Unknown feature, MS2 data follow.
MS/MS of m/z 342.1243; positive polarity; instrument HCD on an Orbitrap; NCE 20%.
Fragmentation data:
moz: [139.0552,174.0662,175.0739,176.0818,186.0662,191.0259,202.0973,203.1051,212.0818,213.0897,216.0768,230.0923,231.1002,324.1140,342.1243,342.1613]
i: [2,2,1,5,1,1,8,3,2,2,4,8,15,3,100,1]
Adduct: [M+H]+. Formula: C18H16FN3O3. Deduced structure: Cc1nc2ccccn2c(=O)c1NC(=O)C(C)Oc1ccccc1F.
